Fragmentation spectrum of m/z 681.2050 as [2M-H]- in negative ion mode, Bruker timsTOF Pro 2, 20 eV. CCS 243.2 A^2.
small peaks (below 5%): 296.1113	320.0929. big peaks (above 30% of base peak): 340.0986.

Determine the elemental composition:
C19H16FNO4
Label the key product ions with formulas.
340.0986 C19H15FNO4-
Q: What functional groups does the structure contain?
carboxylic acid; amide; benzene ring; aryl fluoride
Connectivity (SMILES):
C(=O)(O)c1ccc(F)c(NC(=O)C2CC23CCOc2ccccc23)c1
